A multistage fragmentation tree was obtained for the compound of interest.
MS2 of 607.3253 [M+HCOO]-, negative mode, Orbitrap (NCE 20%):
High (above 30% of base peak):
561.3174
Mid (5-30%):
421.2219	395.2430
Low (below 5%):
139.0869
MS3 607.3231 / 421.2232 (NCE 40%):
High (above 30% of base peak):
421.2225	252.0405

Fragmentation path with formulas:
C32H43N6O6-, minus C8H14N2O3 gives C24H29N4O3-
formula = C31H42N6O4
smiles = CCN1C(C)(C)CC(Oc2ccc(C(=O)Nc3ccc(NC(=O)Nc4cc(C(C)(C)C)on4)cc3)nc2)CC1(C)C
